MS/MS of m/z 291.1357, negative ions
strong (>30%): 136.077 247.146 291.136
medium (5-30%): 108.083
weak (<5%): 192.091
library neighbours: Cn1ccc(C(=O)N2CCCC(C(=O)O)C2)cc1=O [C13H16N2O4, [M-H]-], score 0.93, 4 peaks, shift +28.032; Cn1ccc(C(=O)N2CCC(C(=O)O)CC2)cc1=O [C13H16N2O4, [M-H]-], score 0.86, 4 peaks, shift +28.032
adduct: [M-H]-
formula: C15H20N2O4
rdbe: 7
groups: carboxylic acid; amide; pyridine; pyrrolidine
smiles: CC(C)c1cc(C(=O)N2CC(C)C(C(=O)O)C2)cc(O)n1
instrument: Bruker timsTOF Pro 2
collision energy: 20/40/60 eV combined
ccs: 173.6
